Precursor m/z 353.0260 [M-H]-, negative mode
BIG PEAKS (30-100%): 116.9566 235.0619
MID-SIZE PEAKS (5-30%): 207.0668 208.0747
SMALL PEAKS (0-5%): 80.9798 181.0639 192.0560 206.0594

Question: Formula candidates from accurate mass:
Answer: C7H15Cl2F2N6O2P (-1.8 ppm), C17H11ClN4OS (-2.6 ppm), C12H8F2N6O3S (-3.9 ppm), C10H10N8O3S2 (+4.4 ppm); 77 CHNOPSFCl formulas within 5 ppm
Question: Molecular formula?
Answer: C17H11ClN4OS
Question: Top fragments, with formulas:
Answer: 235.0619 C13H7N4O-; 208.0747 C12H8N4-; 207.0668 C12H7N4-; 192.0560 C12H6N3-; 116.9566 C4H2ClS-
Question: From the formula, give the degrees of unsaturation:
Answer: 14
Question: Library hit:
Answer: 4-chloro-N-(4-{3H-imidazo[4,5-c]pyridin-2-yl}phenyl)thiophene-2-carboxamide
Question: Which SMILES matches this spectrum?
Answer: O=C(Nc1ccc(-c2nc3ccncc3[nH]2)cc1)c1cc(Cl)cs1
Question: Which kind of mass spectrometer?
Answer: Orbitrap ID-X
Question: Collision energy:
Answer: NCE 60
